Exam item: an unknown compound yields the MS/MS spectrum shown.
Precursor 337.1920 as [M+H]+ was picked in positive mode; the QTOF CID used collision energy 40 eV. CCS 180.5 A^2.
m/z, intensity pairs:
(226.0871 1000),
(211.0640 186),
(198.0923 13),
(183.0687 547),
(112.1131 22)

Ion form [M+H]+; neutral M computed as 337.1920 - 1.0073 = 336.1847.
31 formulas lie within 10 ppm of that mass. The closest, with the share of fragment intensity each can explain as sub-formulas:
C21H24N2O2 +2.8 ppm, 100%
C13H28N4O4S +4.8 ppm, 89%
C16H25ClN6 +5.4 ppm, 100%
Peak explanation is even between C21H24N2O2 and C16H25ClN6. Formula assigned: C21H24N2O2 (+2.8 ppm, RDBE 11).
Formulas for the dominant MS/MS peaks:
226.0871 C14H12NO2+, loss of C7H13N
211.0640 C13H9NO2+, loss of C8H16N
183.0687 C12H9NO+, loss of C9H16NO
The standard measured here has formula C21H24N2O2 and structure COc1cccc(Nc2ccccc2C(=O)N2CCC(C3CC3)C2)c1.
